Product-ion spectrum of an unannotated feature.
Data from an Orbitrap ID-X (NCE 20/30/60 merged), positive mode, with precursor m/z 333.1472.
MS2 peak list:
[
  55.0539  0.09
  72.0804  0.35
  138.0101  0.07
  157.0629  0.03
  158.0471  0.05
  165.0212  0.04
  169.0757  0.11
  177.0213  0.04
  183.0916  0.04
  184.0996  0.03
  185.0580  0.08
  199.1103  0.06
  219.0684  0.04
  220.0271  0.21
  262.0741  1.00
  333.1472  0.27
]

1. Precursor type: [M+H]+
2. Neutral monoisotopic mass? 332.1404
3. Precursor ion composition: C17H22ClN4O+
4. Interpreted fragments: 262.0741 C13H13ClN3O+; 220.0271 C10H7ClN3O+; 72.0804 C4H10N+
5. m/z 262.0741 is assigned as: C13H13ClN3O+
6. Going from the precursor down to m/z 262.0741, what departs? C4H9N
7. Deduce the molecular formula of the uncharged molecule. C17H21ClN4O
8. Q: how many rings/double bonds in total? 9
9. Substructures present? urea; benzene ring; pyrazole; aryl chloride
10. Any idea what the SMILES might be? CC1CN(C(=O)Nc2cnn(-c3ccccc3Cl)c2C(C)C)C1
